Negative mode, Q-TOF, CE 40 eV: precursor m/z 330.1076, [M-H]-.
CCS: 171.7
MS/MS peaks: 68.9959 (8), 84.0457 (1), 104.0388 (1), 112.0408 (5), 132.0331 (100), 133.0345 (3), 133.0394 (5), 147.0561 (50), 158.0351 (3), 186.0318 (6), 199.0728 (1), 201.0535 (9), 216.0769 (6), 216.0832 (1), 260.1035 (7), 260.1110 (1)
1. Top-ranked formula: C14H16F3N3O3
2. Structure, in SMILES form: C(O)(C(F)(F)F)C(C)(C)NC(=O)c1cnc2cc(OC)ccn12
